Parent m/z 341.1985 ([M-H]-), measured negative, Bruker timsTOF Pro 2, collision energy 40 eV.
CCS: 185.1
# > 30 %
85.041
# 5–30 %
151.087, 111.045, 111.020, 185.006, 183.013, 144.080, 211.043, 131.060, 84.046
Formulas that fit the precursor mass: C19H26N4O2 (+0.6 ppm), C14H27ClN8 (+3.1 ppm), C12H31N4O5P (+7.5 ppm); 32 CHNOPSFCl formulas within 10 ppm
What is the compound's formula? C19H26N4O2
Best-matching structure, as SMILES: CC(NC(=O)NC1CC(c2ccccc2)C1)c1nc(C(C)(C)C)no1
